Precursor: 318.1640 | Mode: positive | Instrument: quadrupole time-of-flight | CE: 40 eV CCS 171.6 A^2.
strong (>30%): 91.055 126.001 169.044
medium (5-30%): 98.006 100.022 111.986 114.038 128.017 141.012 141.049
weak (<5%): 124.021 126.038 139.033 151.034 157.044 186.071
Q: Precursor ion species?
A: [M+H]+
Q: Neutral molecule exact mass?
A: 317.1562
Q: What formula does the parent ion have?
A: C17H24N3OS+
Q: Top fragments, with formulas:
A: 169.044 C7H9N2OS+, 126.001 C5H4NOS+, 91.055 C7H7+
Q: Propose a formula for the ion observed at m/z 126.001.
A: C5H4NOS+
Q: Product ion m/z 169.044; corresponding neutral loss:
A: C10H15N
Q: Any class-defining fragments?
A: 91.055 = benzyl/tropylium
Q: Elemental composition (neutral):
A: C17H23N3OS
Q: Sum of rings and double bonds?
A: 8
Q: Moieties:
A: amide, primary amine, benzene ring, thiazole
Q: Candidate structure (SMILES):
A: CCC(Cc1ccccc1)N(CC)C(=O)c1csc(CN)n1
Q: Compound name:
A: 2-(aminomethyl)-N-ethyl-N-(1-phenylbutan-2-yl)-1,3-thiazole-4-carboxamide
